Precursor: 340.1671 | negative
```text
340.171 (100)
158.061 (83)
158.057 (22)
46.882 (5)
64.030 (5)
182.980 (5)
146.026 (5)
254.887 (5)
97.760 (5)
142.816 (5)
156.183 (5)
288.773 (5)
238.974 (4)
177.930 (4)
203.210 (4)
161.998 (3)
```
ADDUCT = [M-H]-
NEUTRAL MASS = 341.1739
CANDIDATE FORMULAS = C19H23N3O3 (+1.3 ppm), C9H24FN9O2S (-4.1 ppm), C12H28FN5OS2 (+7.2 ppm); 42 CHNOPSFCl formulas within 10 ppm
FORMULA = C19H23N3O3
FRAGMENTS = 158.061 C10H8NO-
SMILES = COc1cnc2ccccc2c1C(=O)NC1CC(=O)N(C(C)(C)C)C1
INSTRUMENT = Bruker timsTOF Pro 2
COLLISION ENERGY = 20 eV
CCS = 193.3
